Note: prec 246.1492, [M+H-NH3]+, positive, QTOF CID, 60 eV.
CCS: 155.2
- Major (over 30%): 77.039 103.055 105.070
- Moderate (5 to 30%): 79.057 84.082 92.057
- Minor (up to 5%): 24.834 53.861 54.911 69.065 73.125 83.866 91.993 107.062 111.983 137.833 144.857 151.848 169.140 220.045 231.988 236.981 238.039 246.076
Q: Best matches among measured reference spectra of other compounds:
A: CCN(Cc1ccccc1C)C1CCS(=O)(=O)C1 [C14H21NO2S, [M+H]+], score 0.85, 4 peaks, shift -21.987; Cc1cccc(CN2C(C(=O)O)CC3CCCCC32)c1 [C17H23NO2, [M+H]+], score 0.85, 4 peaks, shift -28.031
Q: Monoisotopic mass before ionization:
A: 262.1681
Q: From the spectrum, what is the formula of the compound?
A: C15H22N2O2
Q: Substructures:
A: amide; primary amine; benzene ring
Q: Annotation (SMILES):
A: CC1CN(C(=O)CC(N)c2ccccc2)CCCO1
